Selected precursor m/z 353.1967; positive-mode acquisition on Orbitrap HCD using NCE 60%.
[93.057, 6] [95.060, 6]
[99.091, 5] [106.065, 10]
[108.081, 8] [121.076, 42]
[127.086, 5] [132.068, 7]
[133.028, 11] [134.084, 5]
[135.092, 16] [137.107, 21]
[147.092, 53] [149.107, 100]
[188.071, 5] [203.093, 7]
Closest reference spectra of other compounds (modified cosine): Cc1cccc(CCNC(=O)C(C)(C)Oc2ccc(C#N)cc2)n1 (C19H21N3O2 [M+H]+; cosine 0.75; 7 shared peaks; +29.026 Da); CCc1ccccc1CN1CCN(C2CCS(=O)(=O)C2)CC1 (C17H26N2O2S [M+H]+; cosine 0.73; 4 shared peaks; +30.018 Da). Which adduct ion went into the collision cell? [M+H]+. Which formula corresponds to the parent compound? C20H24N4O2. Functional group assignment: amide; benzene ring; pyrazole. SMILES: Cn1nc2c(c1CNC(=O)c1cccc(C(=O)NC3CC3)c1)CCCC2.
